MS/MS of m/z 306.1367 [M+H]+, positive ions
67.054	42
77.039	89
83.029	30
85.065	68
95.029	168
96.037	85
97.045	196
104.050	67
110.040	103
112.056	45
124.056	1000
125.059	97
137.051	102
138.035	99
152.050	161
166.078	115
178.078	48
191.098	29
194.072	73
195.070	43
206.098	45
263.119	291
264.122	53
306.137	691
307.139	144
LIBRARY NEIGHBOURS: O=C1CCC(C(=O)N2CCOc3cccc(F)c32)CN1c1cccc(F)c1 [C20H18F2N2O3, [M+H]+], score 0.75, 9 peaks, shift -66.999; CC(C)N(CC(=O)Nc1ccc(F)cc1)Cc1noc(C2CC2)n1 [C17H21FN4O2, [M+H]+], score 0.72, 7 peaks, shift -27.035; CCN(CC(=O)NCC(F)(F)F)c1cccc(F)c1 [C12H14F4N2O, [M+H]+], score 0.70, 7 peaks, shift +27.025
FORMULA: C14H16FN5O2
SMILES: n1nnc(C2CCOCC2)n1CC(=O)Nc1cccc(F)c1
INSTRUMENT: Bruker timsTOF Pro 2
COLLISION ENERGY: stepped 20/40/60 eV
CCS: 171.9
